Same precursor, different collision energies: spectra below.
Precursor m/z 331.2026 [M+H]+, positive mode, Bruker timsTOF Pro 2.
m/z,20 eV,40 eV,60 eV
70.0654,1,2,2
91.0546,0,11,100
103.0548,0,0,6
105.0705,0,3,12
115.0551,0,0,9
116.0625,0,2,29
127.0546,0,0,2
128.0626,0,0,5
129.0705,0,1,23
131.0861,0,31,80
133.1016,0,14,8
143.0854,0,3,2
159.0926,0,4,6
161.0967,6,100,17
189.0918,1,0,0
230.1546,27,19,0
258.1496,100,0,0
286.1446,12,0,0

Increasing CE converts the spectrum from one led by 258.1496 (C16H20NO2+) to one led by 91.0546 (C7H7+).
What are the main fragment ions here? 286.1446 C17H20NO3+, 258.1496 C16H20NO2+, 230.1546 C15H20NO+, 161.0967 C11H13O+, 133.1016 C10H13+, 131.0861 C10H11+, 129.0705 C10H9+, 116.0625 C9H8+
Which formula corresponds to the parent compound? C19H26N2O3
Structure, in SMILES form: CN(C)C(=O)C1CCCN1C(=O)COc1ccc2c(c1)CCCC2
